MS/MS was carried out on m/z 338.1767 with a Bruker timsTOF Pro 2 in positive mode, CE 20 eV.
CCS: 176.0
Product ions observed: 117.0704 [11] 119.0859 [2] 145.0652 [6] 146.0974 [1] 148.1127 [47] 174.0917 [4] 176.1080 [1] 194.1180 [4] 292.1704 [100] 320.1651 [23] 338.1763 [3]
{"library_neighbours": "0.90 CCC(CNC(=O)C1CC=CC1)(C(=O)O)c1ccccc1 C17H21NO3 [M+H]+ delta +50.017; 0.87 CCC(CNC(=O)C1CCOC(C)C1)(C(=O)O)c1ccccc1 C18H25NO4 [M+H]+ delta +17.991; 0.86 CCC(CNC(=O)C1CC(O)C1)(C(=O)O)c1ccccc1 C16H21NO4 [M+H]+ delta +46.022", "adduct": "[M+H]+", "formula": "C21H23NO3", "precursor_ion": "C21H24NO3+", "fragments": "320.1651 C21H22NO2+, 292.1704 C20H22NO+, 194.1180 C11H16NO2+, 174.0917 C11H12NO+, 148.1127 C10H14N+, 145.0652 C10H9O+, 117.0704 C9H9+", "neutral_losses": "H2O (water) to 320.1651; CH2O2 (formic acid (or H2O + CO)) to 292.1704", "groups": "carboxylic acid; amide; benzene ring", "name": "2-{[(2,3-dihydro-1H-inden-2-yl)formamido]methyl}-2-phenylbutanoic acid", "smiles": "c1ccccc1C(CC)(CNC(=O)C1Cc2ccccc2C1)C(=O)O"}
